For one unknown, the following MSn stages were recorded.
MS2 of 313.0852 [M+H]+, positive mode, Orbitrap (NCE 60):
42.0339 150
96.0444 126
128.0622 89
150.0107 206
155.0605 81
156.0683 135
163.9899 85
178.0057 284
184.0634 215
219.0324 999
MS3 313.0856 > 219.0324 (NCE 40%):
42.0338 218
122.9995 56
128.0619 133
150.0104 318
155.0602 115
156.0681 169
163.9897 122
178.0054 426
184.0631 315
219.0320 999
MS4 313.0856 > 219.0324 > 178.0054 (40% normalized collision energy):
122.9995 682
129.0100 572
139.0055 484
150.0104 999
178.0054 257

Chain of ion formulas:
C16H14ClN4O+ -(C5H6N2)-> C11H8ClN2O+ -(C2H3N)-> C9H5ClNO+
Question: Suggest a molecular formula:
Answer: C16H13ClN4O
Question: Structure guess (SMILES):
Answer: Cn1cc(C(=O)Nc2ccncc2)c(-c2ccccc2Cl)n1
